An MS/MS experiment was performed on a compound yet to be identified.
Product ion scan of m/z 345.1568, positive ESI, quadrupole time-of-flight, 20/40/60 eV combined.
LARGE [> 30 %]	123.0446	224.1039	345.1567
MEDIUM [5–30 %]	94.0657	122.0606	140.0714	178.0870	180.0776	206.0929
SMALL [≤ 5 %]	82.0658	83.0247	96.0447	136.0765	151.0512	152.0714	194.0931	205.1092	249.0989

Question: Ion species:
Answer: [M+H]+
Question: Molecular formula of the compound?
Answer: C17H20N4O4
Question: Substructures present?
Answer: amide; lactam; furan
Question: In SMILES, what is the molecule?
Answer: Cc1noc(C2CC(=O)N(C3CN(C(=O)c4oc(C)cc4C)C3)C2)n1
